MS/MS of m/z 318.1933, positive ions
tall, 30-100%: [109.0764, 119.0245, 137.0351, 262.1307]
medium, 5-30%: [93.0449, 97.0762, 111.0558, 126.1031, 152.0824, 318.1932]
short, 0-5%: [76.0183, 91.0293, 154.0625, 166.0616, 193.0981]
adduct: [M+H]+
candidate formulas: C16H23N5O2 (+2.7 ppm), C13H27N5O2S (-8.0 ppm), C11H21F2N9 (-8.7 ppm); 15 CHNOPSFCl formulas within 10 ppm
formula: C16H23N5O2
precursor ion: C16H24N5O2+
fragments: 262.1307 C12H16N5O2+, 137.0351 C6H5N2O2+, 109.0764 C6H9N2+
smiles: Cc1c(CNC(=O)Nc2ccc(OCC(C)C)nc2)cnn1C
name: 3-[(1,5-dimethyl-1H-pyrazol-4-yl)methyl]-1-[6-(2-methylpropoxy)pyridin-3-yl]urea
instrument: Bruker timsTOF Pro 2
collision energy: 20/40/60 eV combined
ccs: 185.9
